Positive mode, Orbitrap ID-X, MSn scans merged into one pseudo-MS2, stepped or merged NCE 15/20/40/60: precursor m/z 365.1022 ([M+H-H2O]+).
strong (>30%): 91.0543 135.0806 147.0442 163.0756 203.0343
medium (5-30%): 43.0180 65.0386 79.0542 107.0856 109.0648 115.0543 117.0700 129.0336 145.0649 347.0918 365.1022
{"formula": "C21H18O7", "precursor_ion": "C21H17O6+", "fragments": "203.0343 C11H7O4+, 163.0756 C10H11O2+, 147.0442 C9H7O2+, 135.0806 C9H11O+, 91.0543 C7H7+", "class": "Phenylpropanoids and polyketides > Coumarins and derivatives > Furanocoumarins", "name": "2',3'-Epoxyindicolactone", "smiles": "CC1=CC(CC2(C)OC2COc2c3occc3cc3ccc(=O)oc23)OC1=O"}
